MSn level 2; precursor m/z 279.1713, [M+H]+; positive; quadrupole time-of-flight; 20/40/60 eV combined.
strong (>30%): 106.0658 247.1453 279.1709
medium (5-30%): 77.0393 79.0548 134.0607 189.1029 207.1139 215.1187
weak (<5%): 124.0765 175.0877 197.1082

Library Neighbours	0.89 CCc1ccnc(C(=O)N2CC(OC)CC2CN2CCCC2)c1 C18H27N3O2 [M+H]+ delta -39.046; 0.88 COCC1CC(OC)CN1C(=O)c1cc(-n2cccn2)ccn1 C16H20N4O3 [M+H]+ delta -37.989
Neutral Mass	278.1630
Candidate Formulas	C12H23FN2O4 (-0.6 ppm), C15H22N2O3 (+3.5 ppm), C10H23ClN6O (+6.6 ppm); 14 CHNOPSFCl formulas within 10 ppm
Formula	C15H22N2O3
Neutral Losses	CH4O (methanol) to 247.1453
Groups	amide; methoxy; pyridine; pyrrolidine
Smiles	CCc1ccnc(C(=O)N2CC(OC)CC2COC)c1
